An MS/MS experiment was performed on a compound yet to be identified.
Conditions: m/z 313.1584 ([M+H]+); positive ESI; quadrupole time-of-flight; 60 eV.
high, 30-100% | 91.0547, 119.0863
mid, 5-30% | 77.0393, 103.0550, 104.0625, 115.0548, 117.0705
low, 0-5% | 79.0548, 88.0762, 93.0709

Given [M+H]+, one obtains M = 313.1584 - 1.0073 = 312.1511 Da.
Searched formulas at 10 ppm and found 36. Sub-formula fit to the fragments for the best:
C13H18F2N6O +0.3 ppm, 100%
C15H24N2O3S +1.2 ppm, 100%
C16H17FN6 +4.0 ppm, 100%
Candidates C15H24N2O3S and C16H17FN6 share identical fragment coverage; final call C15H24N2O3S (+1.2 ppm, RDBE 5).
Assign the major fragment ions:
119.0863 C9H11+, loss of C6H14N2O3S
117.0705 C9H9+, loss of C6H16N2O3S
115.0548 C9H7+, loss of C6H18N2O3S
104.0625 C8H8+, loss of C7H17N2O3S
103.0550 C8H7+, loss of C7H18N2O3S
91.0547 C7H7+, loss of C8H18N2O3S; benzyl/tropylium
77.0393 C6H5+, loss of C9H20N2O3S; phenyl
Portions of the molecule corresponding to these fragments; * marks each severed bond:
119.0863 *Cc1cc(C)cc(C)c1
117.0705 *Cc1cc(C)cc(C)c1
104.0625 *c1cc(C)cc(C)c1
103.0550 *c1cc(C)cc(C)c1
Pretty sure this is [(3,5-dimethylphenyl)methyl][2-(morpholine-4-sulfonyl)ethyl]amine, C15H24N2O3S, SMILES Cc1cc(C)cc(CNCCS(=O)(=O)N2CCOCC2)c1.
